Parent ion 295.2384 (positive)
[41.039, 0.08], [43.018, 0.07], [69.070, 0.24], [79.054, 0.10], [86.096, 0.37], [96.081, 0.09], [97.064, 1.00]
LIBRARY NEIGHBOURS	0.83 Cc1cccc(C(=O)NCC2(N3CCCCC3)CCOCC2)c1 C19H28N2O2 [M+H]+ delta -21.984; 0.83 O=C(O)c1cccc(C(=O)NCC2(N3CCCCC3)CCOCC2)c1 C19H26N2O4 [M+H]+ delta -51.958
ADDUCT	[M+H]+
NEUTRAL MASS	294.2307
FORMULA	C17H30N2O2
FRAGMENTS	97.064 C6H9O+, 96.081 C6H10N+, 86.096 C5H12N+, 79.054 C6H7+, 69.070 C5H9+
RDBE	4
GROUPS	amide; tertiary amine; piperidine
SMILES	CC1(C)CC1C(=O)NCC1(N2CCCCC2)CCOCC1
INSTRUMENT	Orbitrap ID-X
COLLISION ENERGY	60% (normalized)
